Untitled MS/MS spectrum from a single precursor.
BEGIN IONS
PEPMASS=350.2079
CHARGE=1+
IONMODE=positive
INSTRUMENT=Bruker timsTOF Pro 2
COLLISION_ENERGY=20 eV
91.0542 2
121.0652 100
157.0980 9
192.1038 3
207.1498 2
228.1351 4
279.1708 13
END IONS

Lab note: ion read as [M+H]+, so M = 350.2079 - 1.0073 = 349.2006 Da.
28 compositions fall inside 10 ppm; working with C18H27N3O4 (+1.3 ppm; RDBE 7).
Formulas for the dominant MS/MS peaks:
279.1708 C15H23N2O3+, loss of C3H5NO
228.1351 C10H18N3O3+, loss of C8H10O
157.0980 C7H13N2O2+, loss of C11H15NO2
121.0652 C8H9O+, loss of C10H19N3O3
Bond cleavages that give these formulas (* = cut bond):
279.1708 *N1CCN(C(=O)C(C)OCc2cccc(OC)c2)CC1
228.1351 *OC(C)C(=O)N1CCN(C(=O)NCC)CC1
157.0980 *OC(C)C(=O)N1CCN(*)CC1
121.0652 *Cc1cccc(OC)c1
ID: CCNC(=O)N1CCN(C(=O)C(C)OCc2cccc(OC)c2)CC1  FORMULA: C18H27N3O4
